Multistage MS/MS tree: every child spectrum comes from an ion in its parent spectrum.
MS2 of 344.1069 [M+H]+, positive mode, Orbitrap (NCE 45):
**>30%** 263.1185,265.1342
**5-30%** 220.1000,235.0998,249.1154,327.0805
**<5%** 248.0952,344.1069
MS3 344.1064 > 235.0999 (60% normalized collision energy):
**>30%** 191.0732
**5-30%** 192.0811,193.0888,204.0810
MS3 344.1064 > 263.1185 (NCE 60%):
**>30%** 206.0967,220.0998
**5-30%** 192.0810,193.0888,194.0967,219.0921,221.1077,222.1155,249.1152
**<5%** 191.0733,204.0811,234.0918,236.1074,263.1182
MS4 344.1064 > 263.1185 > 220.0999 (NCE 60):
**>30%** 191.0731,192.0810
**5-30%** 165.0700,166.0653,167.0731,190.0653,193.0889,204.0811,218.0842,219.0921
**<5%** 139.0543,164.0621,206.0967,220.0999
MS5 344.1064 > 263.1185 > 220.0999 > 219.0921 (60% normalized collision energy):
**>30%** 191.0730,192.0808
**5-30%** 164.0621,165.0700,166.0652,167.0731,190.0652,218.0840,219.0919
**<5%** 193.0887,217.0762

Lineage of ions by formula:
C17H18N3O3S+ -(CH5N2O2S)-> C16H13NO+
C17H18N3O3S+ -(H3NO2S)-> C17H15N2O+ -(C2H3O)-> C15H12N2+ -(H)-> C15H11N2+
{"formula": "C17H17N3O3S", "name": "Enpp-1-IN-1", "smiles": "COc1ccc2c(-c3ccc(CNS(N)(=O)=O)cc3)ccnc2c1"}
